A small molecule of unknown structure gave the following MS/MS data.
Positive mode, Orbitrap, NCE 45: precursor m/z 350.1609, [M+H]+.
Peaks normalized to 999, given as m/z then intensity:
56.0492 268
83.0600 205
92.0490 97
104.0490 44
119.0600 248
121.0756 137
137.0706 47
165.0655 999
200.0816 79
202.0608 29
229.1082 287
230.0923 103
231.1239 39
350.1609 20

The [M+H]+ assignment implies a neutral mass of 350.1609 - 1.0073 = 349.1536 Da.
26 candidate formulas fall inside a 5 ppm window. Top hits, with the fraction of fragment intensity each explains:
C19H19N5O2 -0.7 ppm, 100%
C14H20ClN9 +1.7 ppm, 100%
C16H20FN5O3 -4.0 ppm, 100%
Although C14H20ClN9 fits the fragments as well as C19H19N5O2 does, the formula is C19H19N5O2 (-0.7 ppm, RDBE 13).
Fragments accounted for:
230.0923 C12H12N3O2+, loss of C7H8N2
200.0816 C11H10N3O+, loss of C8H10N2O
121.0756 C7H9N2+, loss of C12H11N3O2
119.0600 C7H7N2+, loss of C12H13N3O2
83.0600 C4H7N2+, loss of C15H13N3O2
Give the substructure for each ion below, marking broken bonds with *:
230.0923 *C(=O)Nc1c(C)n(C)n(-c2ccccc2)c1=O
200.0816 *Nc1c(C)n(C)n(-c2ccccc2)c1=O
121.0756 *c1cc2c(nn1)CCC2
119.0600 *c1cc2c(nn1)CCC2
The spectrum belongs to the C19H19N5O2 compound c1ccc(-n2c(=O)c(NC(=O)c3cc4c(nn3)CCC4)c(C)n2C)cc1.
